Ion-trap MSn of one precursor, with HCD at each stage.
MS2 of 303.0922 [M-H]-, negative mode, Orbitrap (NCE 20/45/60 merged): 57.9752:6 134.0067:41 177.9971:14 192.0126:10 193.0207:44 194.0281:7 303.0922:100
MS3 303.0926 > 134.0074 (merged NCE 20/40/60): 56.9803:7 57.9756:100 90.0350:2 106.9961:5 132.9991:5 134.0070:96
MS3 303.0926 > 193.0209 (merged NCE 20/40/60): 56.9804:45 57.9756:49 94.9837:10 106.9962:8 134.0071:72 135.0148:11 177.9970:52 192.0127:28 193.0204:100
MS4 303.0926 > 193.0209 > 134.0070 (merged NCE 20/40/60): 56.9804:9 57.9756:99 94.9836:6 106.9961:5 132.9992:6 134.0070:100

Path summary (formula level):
C14H15N4O2S- -(C7H11N3O2)-> C7H4NS-
C14H15N4O2S- -(C5H8N3)-> C9H7NO2S- -(C2H3O2)-> C7H4NS-
formula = C14H16N4O2S
smiles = COC(=O)c1cc2cc(CNCCn3ccnc3)sc2[nH]1
